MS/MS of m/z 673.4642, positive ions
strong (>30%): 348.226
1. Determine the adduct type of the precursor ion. [2M+Na]+
2. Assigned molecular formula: C17H31N3O3
3. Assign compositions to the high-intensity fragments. 348.226 C17H31N3NaO3+
4. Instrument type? Bruker timsTOF Pro 2
5. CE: 40 eV
6. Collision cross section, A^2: 268.7
